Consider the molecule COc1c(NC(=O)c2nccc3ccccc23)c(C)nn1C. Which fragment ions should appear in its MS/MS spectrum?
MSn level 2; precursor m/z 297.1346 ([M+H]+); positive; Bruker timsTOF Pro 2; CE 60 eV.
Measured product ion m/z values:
69.045 48
75.023 37
77.039 131
82.029 58
95.025 35
97.064 112
101.039 218
103.055 147
111.056 30
125.035 59
128.050 999
130.065 246
136.051 37
152.046 56
153.054 333
168.076 86
CCS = 172.2
